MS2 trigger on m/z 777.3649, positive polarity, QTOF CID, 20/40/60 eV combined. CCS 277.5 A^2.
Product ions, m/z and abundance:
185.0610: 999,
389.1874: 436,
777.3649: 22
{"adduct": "[2M+H]+", "formula": "C24H24N2O3", "fragments": "389.1874 C24H25N2O3+; 185.0610 C12H9O2+", "smiles": "COc1ccc(C(=O)NCC2CC(=O)N(C)C2c2ccccc2)c2ccccc12", "name": "4-methoxy-N-[(1-methyl-5-oxo-2-phenylpyrrolidin-3-yl)methyl]naphthalene-1-carboxamide"}
